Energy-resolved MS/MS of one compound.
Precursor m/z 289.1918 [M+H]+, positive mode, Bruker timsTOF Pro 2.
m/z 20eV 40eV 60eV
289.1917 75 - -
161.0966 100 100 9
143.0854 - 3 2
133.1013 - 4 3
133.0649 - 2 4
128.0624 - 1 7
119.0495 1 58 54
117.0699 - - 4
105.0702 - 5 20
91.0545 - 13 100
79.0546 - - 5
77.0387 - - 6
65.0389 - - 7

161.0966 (C11H13O+) dominates at low energy and 91.0545 (C7H7+) at high energy.
Question: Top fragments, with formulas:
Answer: 161.0966 C11H13O+; 119.0495 C8H7O+; 105.0702 C8H9+; 91.0545 C7H7+
Question: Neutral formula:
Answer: C17H24N2O2
Question: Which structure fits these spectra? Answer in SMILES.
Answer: CC1(C)Cc2cccc(CN3CCCC(C(N)=O)C3)c2O1
